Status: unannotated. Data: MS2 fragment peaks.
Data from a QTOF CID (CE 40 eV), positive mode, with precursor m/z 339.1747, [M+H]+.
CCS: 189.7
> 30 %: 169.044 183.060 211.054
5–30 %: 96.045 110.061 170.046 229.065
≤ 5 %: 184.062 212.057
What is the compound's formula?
C17H26N2O3S
Predicted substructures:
ester; thioether; pyrimidine; long alkyl chain
Deduced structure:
CSc1nc(C)c(CCC(=O)OC2CCCCCCC2)c(=O)[nH]1
